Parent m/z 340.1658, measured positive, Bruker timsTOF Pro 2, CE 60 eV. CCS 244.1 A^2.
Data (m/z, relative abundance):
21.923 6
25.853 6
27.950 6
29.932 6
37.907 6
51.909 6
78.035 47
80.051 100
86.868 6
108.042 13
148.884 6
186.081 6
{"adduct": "[M+H]+", "formula": "C19H21N3O3", "fragments": "108.042 C6H6NO+; 80.051 C5H6N+; 78.035 C5H4N+", "smiles": "CCNC(=O)C1Cc2ccccc2CN1C(=O)c1ccn(C)c(=O)c1"}
